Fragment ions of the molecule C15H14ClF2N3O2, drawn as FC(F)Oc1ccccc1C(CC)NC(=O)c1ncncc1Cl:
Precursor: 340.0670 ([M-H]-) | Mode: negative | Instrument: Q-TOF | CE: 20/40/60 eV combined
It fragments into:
mz,Int.,annotation
112.9904,42.1,C4H2ClN2-
133.0654,5.0,C9H9O-
155.9966,25.9,C5H3ClN3O-
158.0610,4.2,C10H8NO-
176.0713,13.1,C10H10NO2-
226.0684,8.5,C11H10F2NO2-
290.0709,100.0,C14H13ClN3O2-
340.0678,57.5,C15H13ClF2N3O2-
